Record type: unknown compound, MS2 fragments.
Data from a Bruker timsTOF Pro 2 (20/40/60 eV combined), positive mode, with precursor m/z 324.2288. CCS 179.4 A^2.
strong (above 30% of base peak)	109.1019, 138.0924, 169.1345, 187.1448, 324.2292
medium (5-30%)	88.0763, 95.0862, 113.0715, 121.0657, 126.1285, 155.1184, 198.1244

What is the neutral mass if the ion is [M+H]+? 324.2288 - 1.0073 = 323.2215 Da.
Candidates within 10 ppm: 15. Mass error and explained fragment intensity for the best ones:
C10H29N9OS -0.2 ppm, 64%
C17H29N3O3 +2.0 ppm, 100%
C11H30N7O2P +5.1 ppm, 62%
C10H26FN9O2 +6.7 ppm, 62%
Fragment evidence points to C17H29N3O3; deviation +2.0 ppm, 5 rings plus double bonds.
My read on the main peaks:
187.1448 C9H19N2O2+, loss of C8H11NO
169.1345 C9H17N2O+, loss of C8H13NO2
138.0924 C8H12NO+, loss of C9H18N2O2
126.1285 C8H16N+, loss of C9H14N2O3
121.0657 C8H9O+, loss of C9H21N3O2
109.1019 C8H13+, loss of C9H17N3O3
95.0862 C7H11+, loss of C10H19N3O3
Assign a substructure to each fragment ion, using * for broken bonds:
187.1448 *NC(=O)NC1CC(C)(C)OC1(C)C
138.0924 *C12CCCCC1NC(=O)C2
Compound: O=C(NC1CC(C)(C)OC1(C)C)NC12CCCCC1NC(=O)C2; Formula: C17H29N3O3
Stereochemistry: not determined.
